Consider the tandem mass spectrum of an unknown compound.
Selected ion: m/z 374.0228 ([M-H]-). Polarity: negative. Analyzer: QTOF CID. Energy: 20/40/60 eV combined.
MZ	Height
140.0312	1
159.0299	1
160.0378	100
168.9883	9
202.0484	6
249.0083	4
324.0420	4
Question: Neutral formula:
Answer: C16H13ClF3NO2S
Question: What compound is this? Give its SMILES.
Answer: C(=O)(CS(=O)Cc1ccc(Cl)cc1)Nc1ccc(C(F)(F)F)cc1
Question: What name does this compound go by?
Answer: 2-[(4-chlorophenyl)methanesulfinyl]-N-[4-(trifluoromethyl)phenyl]acetamide
